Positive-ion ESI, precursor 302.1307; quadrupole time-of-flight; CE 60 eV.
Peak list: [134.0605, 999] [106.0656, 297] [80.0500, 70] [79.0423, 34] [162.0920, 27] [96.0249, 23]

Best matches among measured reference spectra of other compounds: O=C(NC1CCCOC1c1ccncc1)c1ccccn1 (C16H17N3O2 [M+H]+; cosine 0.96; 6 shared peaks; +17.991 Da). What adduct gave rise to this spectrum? [M+H]+. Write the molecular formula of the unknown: C16H16FN3O2. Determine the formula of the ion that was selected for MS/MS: C16H17FN3O2+. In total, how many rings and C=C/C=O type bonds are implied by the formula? 10. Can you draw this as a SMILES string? O=C(NC1CCCOC1c1ccncc1)c1ccncc1F.
